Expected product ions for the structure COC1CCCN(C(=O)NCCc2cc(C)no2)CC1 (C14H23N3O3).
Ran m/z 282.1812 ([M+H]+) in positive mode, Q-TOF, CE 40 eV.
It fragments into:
156.103 19
130.124 4
124.076 9
112.113 6
110.061 43
102.056 100
98.097 84
96.082 15
84.082 6
82.066 6
81.071 26
79.055 8
Collision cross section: 162.3
